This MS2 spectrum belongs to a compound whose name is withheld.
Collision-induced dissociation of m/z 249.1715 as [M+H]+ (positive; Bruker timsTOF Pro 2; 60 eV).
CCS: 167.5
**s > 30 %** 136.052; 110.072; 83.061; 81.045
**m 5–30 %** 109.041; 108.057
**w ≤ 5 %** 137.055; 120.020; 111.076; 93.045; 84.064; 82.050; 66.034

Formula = C13H20N4O
Rdbe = 6
Groups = urea, pyrimidine
Smiles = C(=O)(Nc1cnc(C)nc1)NC(C)(C)C1CCC1
Name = 3-(2-cyclobutylpropan-2-yl)-1-(2-methylpyrimidin-5-yl)urea
